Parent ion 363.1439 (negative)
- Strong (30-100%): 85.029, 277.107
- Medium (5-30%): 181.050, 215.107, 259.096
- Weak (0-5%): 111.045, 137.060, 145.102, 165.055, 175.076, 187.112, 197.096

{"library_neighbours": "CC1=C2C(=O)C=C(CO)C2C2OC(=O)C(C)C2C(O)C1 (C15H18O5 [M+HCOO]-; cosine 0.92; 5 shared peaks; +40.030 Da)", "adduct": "[M-H]-", "formula": "C19H24O7", "rdbe": "8", "class": "Prenol lipids / Terpene lactones", "groups": "ester; lactone; ketone; alcohol", "smiles": "C=C(C)C(=O)OC1CC(C)(O)C(=O)CC(O)C(C)=CC2OC(=O)C(=C)C21", "instrument": "Orbitrap ID-X", "collision_energy": "NCE 15/20/60 merged"}
